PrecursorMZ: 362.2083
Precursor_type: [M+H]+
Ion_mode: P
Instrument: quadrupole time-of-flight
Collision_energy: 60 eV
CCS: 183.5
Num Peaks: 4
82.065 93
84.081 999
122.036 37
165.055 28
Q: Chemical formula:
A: C19H27N3O4
Q: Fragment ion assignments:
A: 84.081 C5H10N+; 82.065 C5H8N+
Q: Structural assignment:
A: COc1cccc(C(=O)N2CCN(C(=O)C3CCCN3C)CC2)c1OC
